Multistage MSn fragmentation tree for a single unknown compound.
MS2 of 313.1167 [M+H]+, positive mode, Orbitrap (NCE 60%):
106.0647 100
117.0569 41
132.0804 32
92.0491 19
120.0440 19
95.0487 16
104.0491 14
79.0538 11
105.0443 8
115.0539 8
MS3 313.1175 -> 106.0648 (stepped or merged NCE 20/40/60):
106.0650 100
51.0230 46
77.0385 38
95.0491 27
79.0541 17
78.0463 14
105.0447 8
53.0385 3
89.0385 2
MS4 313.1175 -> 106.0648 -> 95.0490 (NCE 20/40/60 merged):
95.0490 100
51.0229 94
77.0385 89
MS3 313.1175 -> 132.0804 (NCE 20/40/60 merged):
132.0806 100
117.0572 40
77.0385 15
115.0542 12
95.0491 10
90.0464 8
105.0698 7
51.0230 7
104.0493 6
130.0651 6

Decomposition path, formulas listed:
C17H17N2O4+ -(C10H9NO4)-> C7H8N+
C17H17N2O4+ -(C8H7NO4)-> C9H10N+
Question: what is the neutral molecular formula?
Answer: C17H16N2O4
Question: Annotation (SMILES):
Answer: O=C(Nc1ccccc1)OCC1CN(c2ccccc2)C(=O)O1
Question: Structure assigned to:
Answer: (2-oxo-3-phenyl-1,3-oxazolidin-5-yl)methyl phenylcarbamate
